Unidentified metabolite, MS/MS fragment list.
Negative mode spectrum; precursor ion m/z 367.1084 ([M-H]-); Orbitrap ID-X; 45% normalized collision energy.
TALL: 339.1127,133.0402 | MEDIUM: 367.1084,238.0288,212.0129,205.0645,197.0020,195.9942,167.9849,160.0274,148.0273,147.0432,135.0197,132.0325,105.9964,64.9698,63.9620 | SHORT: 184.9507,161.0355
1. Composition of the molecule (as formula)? C15H20N4O5S
2. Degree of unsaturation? 8
3. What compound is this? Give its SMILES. CC(NS(=O)(=O)c1ccc2[nH]c(=O)c(=O)[nH]c2c1)C(=O)NC(C)(C)C
